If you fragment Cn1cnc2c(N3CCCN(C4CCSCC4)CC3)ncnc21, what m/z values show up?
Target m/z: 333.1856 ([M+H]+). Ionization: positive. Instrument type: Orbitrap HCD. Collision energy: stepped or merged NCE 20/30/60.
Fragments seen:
56.049, 44; 58.995, 68; 67.054, 74; 91.054, 436; 96.080, 29; 98.096, 223; 101.042, 174; 149.082, 30; 150.077, 47; 156.084, 127; 158.100, 310; 162.077, 570; 176.093, 55; 178.109, 219; 190.109, 733; 204.124, 29; 218.140, 181; 230.085, 28; 277.119, 286; 333.185, 999
